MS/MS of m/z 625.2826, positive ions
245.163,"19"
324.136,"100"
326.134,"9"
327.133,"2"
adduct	[2M+Na]+
neutral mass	301.1460
formula	C13H23N3O3S
smiles	NS(=O)(=O)N1CCC(C(=O)NC(C2CC2)C2CC2)CC1
instrument	Bruker timsTOF Pro 2
collision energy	40 eV
ccs	240.6
